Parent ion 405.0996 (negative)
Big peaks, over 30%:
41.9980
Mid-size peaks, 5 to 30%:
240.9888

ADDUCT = [M-H]-
FORMULA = C19H17F3N4OS
FRAGMENTS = 41.9980 CNO-
GROUPS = amide, benzene ring, pyridine, piperidine, thiazole, trifluoromethyl
SMILES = NC(=O)c1cnccc1N1CCC(c2nc3cc(C(F)(F)F)ccc3s2)CC1
INSTRUMENT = Orbitrap ID-X
COLLISION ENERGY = 60% (normalized)
